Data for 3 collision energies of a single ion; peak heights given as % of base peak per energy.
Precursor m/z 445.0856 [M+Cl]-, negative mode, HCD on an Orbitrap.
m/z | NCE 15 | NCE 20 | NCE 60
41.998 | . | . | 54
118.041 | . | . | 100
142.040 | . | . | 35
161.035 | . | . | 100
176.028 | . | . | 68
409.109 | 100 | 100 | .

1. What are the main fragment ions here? 409.109 C19H17N6O3S-; 176.028 C8H6N3S-; 41.998 CNO-
2. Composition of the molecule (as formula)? C19H18N6O3S
3. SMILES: NC(=O)CCNC(=O)c1ccc(NC(=O)c2csc(Nc3ccccn3)n2)cc1
